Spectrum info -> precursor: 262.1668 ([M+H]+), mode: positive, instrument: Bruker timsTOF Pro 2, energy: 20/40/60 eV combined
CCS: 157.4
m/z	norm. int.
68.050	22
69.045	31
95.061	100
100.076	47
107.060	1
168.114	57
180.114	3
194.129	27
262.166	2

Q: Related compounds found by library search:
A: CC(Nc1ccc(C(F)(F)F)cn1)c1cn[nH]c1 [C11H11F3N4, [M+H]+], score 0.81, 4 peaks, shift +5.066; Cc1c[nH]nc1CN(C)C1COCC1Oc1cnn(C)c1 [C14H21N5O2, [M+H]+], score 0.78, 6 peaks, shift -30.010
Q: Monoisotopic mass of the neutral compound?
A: 261.1590
Q: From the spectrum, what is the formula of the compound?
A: C13H19N5O
Q: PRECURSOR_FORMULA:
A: C13H20N5O+
Q: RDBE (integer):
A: 7
Q: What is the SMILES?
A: COC1CC(c2ncc[nH]2)N(Cc2c[nH]nc2C)C1
Q: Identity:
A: 4-{[(4R)-2-(1H-imidazol-2-yl)-4-methoxypyrrolidin-1-yl]methyl}-3-methyl-1H-pyrazole
